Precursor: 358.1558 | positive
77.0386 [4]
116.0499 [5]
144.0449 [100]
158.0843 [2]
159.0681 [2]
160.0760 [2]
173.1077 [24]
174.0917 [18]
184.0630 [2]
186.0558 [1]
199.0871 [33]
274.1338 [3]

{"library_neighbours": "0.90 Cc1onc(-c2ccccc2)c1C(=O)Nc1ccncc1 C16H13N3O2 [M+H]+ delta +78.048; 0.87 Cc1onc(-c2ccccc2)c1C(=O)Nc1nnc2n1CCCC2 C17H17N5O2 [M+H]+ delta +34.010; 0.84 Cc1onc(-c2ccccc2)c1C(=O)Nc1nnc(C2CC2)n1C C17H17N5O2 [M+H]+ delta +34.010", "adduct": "[M+H]+", "neutral_mass": "357.1477", "candidate_formulas": "C22H19N3O2 (+2.2 ppm), C17H19F4N3O (+5.9 ppm), C14H26ClF2N3OS (+9.0 ppm), C13H29Cl2N5S (-9.9 ppm); 69 CHNOPSFCl formulas within 10 ppm", "formula": "C22H19N3O2", "fragments": "199.0871 C12H11N2O+; 173.1077 C11H13N2+; 144.0449 C9H6NO+; 116.0499 C8H6N+; 77.0386 C6H5+", "smiles": "CCc1cc(NC(=O)c2c(-c3ccccc3)noc2C)c2ccccc2n1", "instrument": "Bruker timsTOF Pro 2", "collision_energy": "40 eV", "ccs": "185.4"}
